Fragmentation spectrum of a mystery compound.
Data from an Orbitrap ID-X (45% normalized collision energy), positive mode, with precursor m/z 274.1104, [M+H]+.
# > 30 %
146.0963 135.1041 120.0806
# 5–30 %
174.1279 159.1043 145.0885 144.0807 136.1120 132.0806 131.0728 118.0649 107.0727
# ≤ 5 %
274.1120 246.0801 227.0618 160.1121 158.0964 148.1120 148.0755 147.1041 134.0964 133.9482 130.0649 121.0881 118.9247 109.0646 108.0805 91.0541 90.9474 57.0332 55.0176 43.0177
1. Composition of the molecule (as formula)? C12H19NO4S
2. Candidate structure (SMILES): O=S(=O)(O)CC(O)CN(CC)c1cccc(C)c1
3. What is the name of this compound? N-Ethyl-N-(2-hydroxy-3-sulfopropyl)-3-toluidine
